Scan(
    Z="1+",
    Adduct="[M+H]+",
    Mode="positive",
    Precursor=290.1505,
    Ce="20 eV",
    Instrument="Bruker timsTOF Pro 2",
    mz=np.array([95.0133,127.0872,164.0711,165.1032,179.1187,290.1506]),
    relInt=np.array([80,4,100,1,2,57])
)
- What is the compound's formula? C15H19N3O3
- State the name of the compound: 4-[1-(furan-3-carbonyl)pyrrolidin-2-yl]-5-methoxy-1,3-dimethyl-1H-pyrazole
- Enter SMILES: COc1c(C2CCCN2C(=O)c2ccoc2)c(C)nn1C
